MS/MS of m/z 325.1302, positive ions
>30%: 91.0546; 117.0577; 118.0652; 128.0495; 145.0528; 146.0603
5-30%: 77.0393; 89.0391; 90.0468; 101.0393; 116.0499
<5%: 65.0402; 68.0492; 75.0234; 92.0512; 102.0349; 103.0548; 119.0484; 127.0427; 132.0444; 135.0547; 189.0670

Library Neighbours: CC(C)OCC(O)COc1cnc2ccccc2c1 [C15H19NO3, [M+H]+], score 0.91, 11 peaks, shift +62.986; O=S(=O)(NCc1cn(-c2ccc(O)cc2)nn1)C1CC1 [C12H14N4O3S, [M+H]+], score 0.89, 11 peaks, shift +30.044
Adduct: [M+H]+
Formula: C17H16N4O3
Smiles: C1CC1c1nc(C(=O)NCc2ccc3c(c2)CNC3=O)cc(=O)[nH]1
Instrument: Bruker timsTOF Pro 2
Collision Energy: 60 eV
Ccs: 190.8
